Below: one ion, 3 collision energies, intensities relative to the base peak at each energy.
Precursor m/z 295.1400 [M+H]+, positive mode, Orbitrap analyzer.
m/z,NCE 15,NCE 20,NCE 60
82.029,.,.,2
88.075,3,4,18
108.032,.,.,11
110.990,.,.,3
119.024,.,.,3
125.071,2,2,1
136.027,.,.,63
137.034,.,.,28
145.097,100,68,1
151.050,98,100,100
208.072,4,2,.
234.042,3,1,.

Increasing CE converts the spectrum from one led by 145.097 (C6H13N2O2+) to one led by 151.050 (C7H7N2O2+).
FRAGMENTS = 151.050 C7H7N2O2+, 145.097 C6H13N2O2+, 137.034 C6H5N2O2+, 136.027 C6H4N2O2+, 108.032 C5H4N2O+, 88.075 C4H10NO+
FORMULA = C13H18N4O4
SMILES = c1cc(OC)ncc1NC(=O)NCC(=O)N1CCOCC1
